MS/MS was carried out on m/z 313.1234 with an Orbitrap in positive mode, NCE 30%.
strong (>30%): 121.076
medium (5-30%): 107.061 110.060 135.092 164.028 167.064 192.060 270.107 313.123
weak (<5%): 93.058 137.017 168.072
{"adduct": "[M+H]+", "candidate_formulas": "C11H19ClF2N4O2 (-1.1 ppm), C15H16N6S (+1.3 ppm), C14H20F4OS (-3.1 ppm), C14H26ClFS2 (+4.1 ppm); 25 CHNOPSFCl formulas within 5 ppm", "formula": "C15H16N6S", "fragments": "168.072 C8H12N2S+; 167.064 C8H11N2S+; 135.092 C8H11N2+; 121.076 C7H9N2+; 107.061 C6H7N2+", "smiles": "c1ccc(-n2nnnc2SCCNCc2ccccn2)cc1"}
